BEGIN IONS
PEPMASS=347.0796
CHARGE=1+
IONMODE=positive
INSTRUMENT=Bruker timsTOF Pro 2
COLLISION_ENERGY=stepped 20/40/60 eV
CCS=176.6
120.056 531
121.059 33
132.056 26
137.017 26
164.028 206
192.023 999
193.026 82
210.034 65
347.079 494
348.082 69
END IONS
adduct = [M+H]+
neutral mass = 346.0711
fragments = 164.028 C7H6N3S+
formula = C13H13F3N4O2S
smiles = COC1(C(F)(F)F)CN(C(=O)c2csc(-c3cnn(C)c3)n2)C1
name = 4-[3-methoxy-3-(trifluoromethyl)azetidine-1-carbonyl]-2-(1-methyl-1H-pyrazol-4-yl)-1,3-thiazole
